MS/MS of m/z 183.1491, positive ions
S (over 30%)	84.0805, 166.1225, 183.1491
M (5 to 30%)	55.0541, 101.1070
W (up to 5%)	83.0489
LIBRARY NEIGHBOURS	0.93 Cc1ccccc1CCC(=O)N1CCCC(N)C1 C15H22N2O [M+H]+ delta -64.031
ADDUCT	[M+H]+
FORMULA	C10H18N2O
DIAGNOSTIC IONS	84.0805 = tetrahydropyridinium (piperidine type)
GROUPS	amide, primary amine, piperidine
SMILES	NC1CCCN(C(=O)C2CCC2)C1
NAME	1-Cyclobutanecarbonylpiperidin-3-amine
INSTRUMENT	Orbitrap ID-X
COLLISION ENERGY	NCE 20%
